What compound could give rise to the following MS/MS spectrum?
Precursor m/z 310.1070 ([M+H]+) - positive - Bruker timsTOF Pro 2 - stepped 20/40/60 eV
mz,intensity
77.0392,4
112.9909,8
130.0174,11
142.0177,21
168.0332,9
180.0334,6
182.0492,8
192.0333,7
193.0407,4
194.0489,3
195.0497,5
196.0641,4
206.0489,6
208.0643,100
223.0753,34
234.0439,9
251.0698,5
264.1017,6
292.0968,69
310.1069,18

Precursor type [M+H]+; M(neutral) = 310.1070 - 1.0073 = 309.0997 Da.
Accurate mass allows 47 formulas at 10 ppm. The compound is C13H16ClN5O2 (+1.5 ppm, 8 rings plus double bonds).
MS2 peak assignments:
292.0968 C13H15ClN5O+, loss of water (H2O)
208.0643 C10H11ClN3+, loss of C3H6N2O2
182.0492 C8H9ClN3+, loss of C5H8N2O2
168.0332 C7H7ClN3+, loss of C6H10N2O2
142.0177 C5H5ClN3+, loss of C8H12N2O2
130.0174 C4H5ClN3+, loss of C9H12N2O2
112.9909 C4H2ClN2+, loss of C9H15N3O2
Putative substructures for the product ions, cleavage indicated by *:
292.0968 *C1(Cc2nc(C)no2)CCCN(c2ncc(Cl)cn2)C1
208.0643 *CC1(*)CCCN(c2ncc(Cl)cn2)C1
182.0492 *CCCN(C*)c1ncc(Cl)cn1
130.0174 *N(*)c1ncc(Cl)cn1
Solution: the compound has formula C13H16ClN5O2 and SMILES Cc1noc(CC2(O)CCCN(c3ncc(Cl)cn3)C2)n1.
